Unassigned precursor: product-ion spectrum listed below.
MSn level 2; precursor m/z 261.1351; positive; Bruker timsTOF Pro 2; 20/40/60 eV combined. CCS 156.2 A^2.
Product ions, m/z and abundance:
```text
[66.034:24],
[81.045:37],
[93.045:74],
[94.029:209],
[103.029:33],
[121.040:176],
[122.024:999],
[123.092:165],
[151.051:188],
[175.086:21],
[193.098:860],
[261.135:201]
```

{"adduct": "[M+H]+", "formula": "C13H16N4O2", "smiles": "CC(CNC(=O)c1cccnc1O)Cn1cccn1"}
